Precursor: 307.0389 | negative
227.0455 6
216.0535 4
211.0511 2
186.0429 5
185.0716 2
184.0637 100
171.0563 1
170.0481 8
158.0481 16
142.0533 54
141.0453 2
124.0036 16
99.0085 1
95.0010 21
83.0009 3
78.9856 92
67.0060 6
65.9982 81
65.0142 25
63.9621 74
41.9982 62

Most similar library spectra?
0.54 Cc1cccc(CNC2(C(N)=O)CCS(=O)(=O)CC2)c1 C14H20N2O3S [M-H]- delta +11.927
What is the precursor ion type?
[M-H]-
What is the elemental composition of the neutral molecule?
C13H12N2O5S
Give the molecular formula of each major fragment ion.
227.0455 C12H7N2O3-; 186.0429 C10H6N2O2-; 184.0637 C11H8N2O-; 170.0481 C10H6N2O-; 142.0533 C9H6N2-; 78.9856 CH3O2S-; 63.9621 O2S-; 41.9982 CNO-
Degree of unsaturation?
9
Putative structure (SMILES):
COC(=O)c1c(S(C)(=O)=O)[nH]c(-c2ccccc2)nc1=O
Which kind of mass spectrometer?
Orbitrap ID-X
Energy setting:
NCE 60%
